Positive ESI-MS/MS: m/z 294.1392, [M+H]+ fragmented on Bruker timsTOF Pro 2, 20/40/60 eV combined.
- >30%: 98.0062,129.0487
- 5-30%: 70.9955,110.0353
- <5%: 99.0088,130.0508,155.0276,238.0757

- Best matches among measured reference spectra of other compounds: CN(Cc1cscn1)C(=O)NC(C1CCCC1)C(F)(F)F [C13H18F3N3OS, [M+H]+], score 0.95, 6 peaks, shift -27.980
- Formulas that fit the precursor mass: C13H25ClNO2P (+2.7 ppm), C13H19N5OS (+3.0 ppm), C11H21FN3O3P (+5.0 ppm), C9H19N5O6 (-5.5 ppm), C10H23N5OS2 (-8.5 ppm); 22 CHNOPSFCl formulas within 10 ppm
- Suggest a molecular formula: C13H19N5OS
- Report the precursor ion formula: C13H20N5OS+
- Peak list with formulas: 129.0487 C5H9N2S+, 110.0353 C4H4N3O+, 98.0062 C4H4NS+
- Functional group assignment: urea; pyrazole; thiazole
- Structure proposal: C(c1cscn1)N(C)C(=O)Nc1cnn(C(C)(C)C)c1
- Compound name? 1-(1-tert-butyl-1H-pyrazol-4-yl)-3-methyl-3-[(1,3-thiazol-4-yl)methyl]urea
